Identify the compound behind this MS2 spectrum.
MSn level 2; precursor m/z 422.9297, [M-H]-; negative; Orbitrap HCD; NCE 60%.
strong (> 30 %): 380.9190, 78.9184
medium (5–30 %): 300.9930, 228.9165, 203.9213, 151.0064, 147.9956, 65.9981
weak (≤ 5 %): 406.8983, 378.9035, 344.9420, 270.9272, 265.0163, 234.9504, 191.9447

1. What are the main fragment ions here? 380.9190 C15H8BrCl2N2O-, 300.9930 C15H7Cl2N2O-, 78.9184 Br-
2. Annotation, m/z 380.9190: C15H8BrCl2N2O-
3. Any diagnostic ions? 78.9184 = bromide
4. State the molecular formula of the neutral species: C17H11BrCl2N2O2
5. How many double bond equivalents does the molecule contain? 12
6. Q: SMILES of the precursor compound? CC(=O)c1c(Nc2ccc(Cl)cc2)[nH]c2c(Br)ccc(Cl)c2c1=O
